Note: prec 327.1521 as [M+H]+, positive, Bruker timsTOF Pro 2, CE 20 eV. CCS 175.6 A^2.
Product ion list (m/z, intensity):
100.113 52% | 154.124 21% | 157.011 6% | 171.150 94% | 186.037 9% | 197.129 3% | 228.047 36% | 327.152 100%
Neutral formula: C16H20F2N2O3
Structure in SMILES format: O=C(NCCC(=O)N1CCCCCC1)c1c(O)cc(F)cc1F
